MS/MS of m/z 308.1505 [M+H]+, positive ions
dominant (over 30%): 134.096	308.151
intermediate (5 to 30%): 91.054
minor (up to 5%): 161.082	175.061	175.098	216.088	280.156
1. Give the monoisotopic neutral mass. 307.1433
2. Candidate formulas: C17H17N5O (-0.3 ppm), C13H22FNO6 (+0.4 ppm), C9H19ClFN9 (-1.2 ppm), C11H22ClF4N3 (-2.0 ppm), C14H23F2NO2S (+4.8 ppm); 12 CHNOPSFCl formulas within 5 ppm
3. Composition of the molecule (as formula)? C17H17N5O
4. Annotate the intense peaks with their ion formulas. 280.156 C16H18N5+, 175.061 C8H7N4O+, 134.096 C9H12N+, 91.054 C7H7+
5. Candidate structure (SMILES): C1(=O)CN(c2nccn3nccc23)CCN1Cc1ccccc1
6. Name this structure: 1-benzyl-4-{pyrazolo[1,5-a]pyrazin-4-yl}piperazin-2-one
7. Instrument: Orbitrap ID-X
8. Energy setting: 20% (normalized)
